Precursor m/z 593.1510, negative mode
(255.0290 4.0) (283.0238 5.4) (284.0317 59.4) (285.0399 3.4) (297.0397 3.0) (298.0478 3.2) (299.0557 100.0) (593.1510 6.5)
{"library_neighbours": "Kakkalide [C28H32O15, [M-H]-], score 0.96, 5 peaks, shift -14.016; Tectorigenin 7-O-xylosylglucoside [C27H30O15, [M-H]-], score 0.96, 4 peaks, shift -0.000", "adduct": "[M-H]-", "neutral_mass": "594.1585", "candidate_formulas": "C27H30O15 (-0.3 ppm), C33H27N2O7P (+4.5 ppm), C24H35Cl2F3O9 (-4.6 ppm); 454 CHNOPSFCl formulas within 5 ppm", "formula": "C27H30O15", "rdbe": "13", "class": "Phenylpropanoids and polyketides > Flavonoids", "np_class": "Shikimates and Phenylpropanoids > Flavonoids > Flavones", "smiles": "COc1cc(-c2cc(=O)c3c(O)cc(OC4OC(CO)C(O)C(O)C4OC4OCC(O)(CO)C4O)cc3o2)ccc1O", "name": "3'-Methoxyapiin", "instrument": "Orbitrap ID-X", "collision_energy": "merged NCE 20/45/60"}
